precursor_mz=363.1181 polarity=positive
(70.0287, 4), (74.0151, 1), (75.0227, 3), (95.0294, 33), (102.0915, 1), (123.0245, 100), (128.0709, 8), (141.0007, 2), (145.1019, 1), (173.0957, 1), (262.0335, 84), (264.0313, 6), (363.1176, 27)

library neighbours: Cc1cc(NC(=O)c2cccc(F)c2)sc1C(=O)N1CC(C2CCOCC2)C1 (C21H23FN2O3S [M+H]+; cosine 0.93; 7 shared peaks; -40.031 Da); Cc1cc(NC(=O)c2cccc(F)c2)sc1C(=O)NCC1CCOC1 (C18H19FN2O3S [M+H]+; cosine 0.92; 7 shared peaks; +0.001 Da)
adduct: [M+H]+
neutral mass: 362.1100
candidate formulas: C18H19FN2O3S (+2.2 ppm), C20H20ClFO3 (+6.4 ppm), C16H23ClO7 (-6.6 ppm), C16H27O3PS2 (-8.6 ppm); 117 CHNOPSFCl formulas within 10 ppm
formula: C18H19FN2O3S
fragments: 262.0335 C13H9FNO2S+; 128.0709 C6H10NO2+; 123.0245 C7H4FO+; 95.0294 C6H4F+; 70.0287 C3H4NO+
smiles: c1c(F)cccc1C(=O)Nc1cc(C)c(C(=O)N2CCOC(C)C2)s1
instrument: Bruker timsTOF Pro 2
collision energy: 20/40/60 eV combined
ccs: 188.8
